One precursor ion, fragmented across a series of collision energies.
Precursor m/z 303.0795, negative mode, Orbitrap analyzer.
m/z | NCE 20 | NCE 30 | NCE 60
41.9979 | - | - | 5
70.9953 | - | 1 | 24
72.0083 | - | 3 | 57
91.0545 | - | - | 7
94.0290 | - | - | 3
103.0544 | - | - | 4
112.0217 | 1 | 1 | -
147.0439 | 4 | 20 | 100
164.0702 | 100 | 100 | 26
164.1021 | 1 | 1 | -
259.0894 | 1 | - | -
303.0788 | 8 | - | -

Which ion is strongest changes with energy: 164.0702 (C9H10NO2-) at the low end, 147.0439 (C9H7O2-) at the high end.
Q: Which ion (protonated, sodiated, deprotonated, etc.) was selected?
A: [M-H]-
Q: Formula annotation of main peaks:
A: 164.0702 C9H10NO2-; 147.0439 C9H7O2-; 72.0083 C2H2NO2-
Q: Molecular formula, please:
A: C15H16N2O3S
Q: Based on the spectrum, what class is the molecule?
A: Carboxylic acids and derivatives / Amino acids, peptides, and analogues
Q: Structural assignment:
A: Cc1nc(CC(=O)NC(Cc2ccccc2)C(=O)O)cs1
Q: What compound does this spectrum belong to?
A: EiM08-15093
